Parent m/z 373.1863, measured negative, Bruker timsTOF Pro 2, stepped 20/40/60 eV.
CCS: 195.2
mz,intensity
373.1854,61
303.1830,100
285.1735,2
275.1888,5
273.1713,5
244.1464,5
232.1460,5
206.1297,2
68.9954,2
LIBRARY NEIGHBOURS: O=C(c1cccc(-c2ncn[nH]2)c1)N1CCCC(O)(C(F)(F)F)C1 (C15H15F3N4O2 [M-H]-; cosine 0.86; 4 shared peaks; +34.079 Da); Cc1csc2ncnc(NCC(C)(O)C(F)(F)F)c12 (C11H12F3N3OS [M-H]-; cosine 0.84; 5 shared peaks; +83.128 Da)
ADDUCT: [M-H]-
NEUTRAL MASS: 374.1930
CANDIDATE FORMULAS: C17H25F3N4O2 (+1.6 ppm), C18H34Cl2F2O (-5.1 ppm), C14H26N6O6 (+5.9 ppm), C20H32F2S2 (+6.0 ppm), C16H31N4O2PS (+8.1 ppm); 66 CHNOPSFCl formulas within 10 ppm
FORMULA: C17H25F3N4O2
RDBE: 6
NAME: N-{3-[1-(3,3,3-trifluoro-2-hydroxypropyl)piperidin-3-yl]-1H-pyrazol-4-yl}cyclopentanecarboxamide
SMILES: O=C(Nc1c[nH]nc1C1CCCN(CC(O)C(F)(F)F)C1)C1CCCC1
